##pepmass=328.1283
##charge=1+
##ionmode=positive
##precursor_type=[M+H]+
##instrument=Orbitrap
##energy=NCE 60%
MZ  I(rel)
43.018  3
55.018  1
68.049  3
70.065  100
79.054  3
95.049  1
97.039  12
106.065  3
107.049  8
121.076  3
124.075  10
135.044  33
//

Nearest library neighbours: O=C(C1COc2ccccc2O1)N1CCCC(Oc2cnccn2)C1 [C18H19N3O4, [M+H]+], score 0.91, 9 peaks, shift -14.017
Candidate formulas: C11H18N7O3P (+0.5 ppm), C17H20ClF2NO (+2.7 ppm), C17H17N3O4 (-2.7 ppm); 25 CHNOPSFCl formulas within 5 ppm
Deduce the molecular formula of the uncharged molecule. C17H17N3O4
From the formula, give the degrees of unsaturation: 11
Please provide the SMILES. O=C(C1COc2ccccc2O1)N1CCC(Oc2cccnn2)C1
